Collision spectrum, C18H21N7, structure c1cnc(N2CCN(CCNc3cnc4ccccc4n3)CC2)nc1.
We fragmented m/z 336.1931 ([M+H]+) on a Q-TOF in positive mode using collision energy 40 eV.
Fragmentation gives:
122.0721/0.08 C6H8N3+,
129.0453/0.08 C8H5N2+,
145.0766/0.06,
148.0878/0.22 C8H10N3+,
162.0908/0.03 C8H10N4+,
172.0877/1.00 C10H10N3+,
174.1009/0.04,
177.1138/0.02 C9H13N4+,
191.1300/0.04 C10H15N4+
CCS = 180.9
